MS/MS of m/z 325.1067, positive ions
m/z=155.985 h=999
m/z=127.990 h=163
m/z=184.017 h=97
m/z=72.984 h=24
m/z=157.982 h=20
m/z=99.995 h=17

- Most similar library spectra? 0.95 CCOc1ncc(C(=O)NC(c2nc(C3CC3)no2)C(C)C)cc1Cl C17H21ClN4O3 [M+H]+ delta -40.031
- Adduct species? [M+H]+
- Uncharged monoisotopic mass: 324.0989
- Neutral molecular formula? C14H17ClN4O3
- Any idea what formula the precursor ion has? C14H18ClN4O3+
- Peak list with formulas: 184.017 C8H7ClNO2+; 155.985 C6H3ClNO2+; 127.990 C5H3ClNO+
- Please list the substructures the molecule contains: amide, pyridine, aryl chloride
- Structure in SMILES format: CCOc1ncc(C(=O)N(C)Cc2nc(CC)no2)cc1Cl
- Compound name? 5-chloro-6-ethoxy-N-[(3-ethyl-1,2,4-oxadiazol-5-yl)methyl]-N-methylpyridine-3-carboxamide
- Which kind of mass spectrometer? Bruker timsTOF Pro 2
- Which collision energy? 40 eV
- CCS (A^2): 179.0
